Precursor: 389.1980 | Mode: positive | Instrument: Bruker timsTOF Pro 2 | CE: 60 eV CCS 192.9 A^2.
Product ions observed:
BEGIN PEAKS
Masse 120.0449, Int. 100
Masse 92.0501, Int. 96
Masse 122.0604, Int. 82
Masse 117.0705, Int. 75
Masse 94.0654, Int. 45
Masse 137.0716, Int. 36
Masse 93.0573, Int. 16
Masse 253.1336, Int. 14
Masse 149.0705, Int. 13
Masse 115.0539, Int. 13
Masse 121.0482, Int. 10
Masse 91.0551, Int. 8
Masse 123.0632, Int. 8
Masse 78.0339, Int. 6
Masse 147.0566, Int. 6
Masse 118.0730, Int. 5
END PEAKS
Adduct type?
[M+H]+
Neutral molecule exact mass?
388.1899
Deduce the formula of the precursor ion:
C23H25N4O2+
Top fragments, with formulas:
122.0604 C7H8NO+; 120.0449 C7H6NO+; 92.0501 C6H6N+
What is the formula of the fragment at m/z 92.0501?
C6H6N+
What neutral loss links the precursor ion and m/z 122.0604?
C16H17N3O
Which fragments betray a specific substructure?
91.0551 = benzyl/tropylium
Which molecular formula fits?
C23H24N4O2
Calculate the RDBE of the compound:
14
Groups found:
amide, benzene ring, pyridine
Structure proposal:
Cc1ccc(C(=O)NCc2ccc(C(C)NC(=O)c3ccc(C)nc3)cc2)cn1
